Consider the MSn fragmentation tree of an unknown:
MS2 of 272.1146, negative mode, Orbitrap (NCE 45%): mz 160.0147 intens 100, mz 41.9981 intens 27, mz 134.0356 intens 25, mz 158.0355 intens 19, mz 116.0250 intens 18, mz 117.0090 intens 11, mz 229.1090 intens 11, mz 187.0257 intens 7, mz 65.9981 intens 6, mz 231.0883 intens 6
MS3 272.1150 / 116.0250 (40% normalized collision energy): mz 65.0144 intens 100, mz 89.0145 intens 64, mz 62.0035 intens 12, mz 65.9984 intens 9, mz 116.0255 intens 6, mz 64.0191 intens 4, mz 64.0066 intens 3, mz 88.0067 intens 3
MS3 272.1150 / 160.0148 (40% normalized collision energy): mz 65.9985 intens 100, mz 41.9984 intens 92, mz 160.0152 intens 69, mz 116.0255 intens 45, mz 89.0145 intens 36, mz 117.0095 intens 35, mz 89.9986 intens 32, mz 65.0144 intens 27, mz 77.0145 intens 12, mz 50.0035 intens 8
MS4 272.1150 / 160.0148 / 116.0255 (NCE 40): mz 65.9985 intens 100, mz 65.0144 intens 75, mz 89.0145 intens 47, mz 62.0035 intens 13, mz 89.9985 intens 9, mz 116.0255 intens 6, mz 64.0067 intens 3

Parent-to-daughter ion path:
C13H14N5O2-, minus C7H12N2O2 gives C6H2N3-
adduct	[M-H]-
formula	C13H15N5O2
smiles	Cc1noc(-c2ccc(NC(=O)N3CCCC3)cn2)n1
